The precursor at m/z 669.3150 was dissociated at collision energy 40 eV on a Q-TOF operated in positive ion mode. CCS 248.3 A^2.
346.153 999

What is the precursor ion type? [2M+Na]+. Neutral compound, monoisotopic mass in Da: 323.1634. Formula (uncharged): C19H21N3O2. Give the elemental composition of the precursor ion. C38H42N6NaO4+. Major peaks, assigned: 346.153 C19H21N3NaO2+.
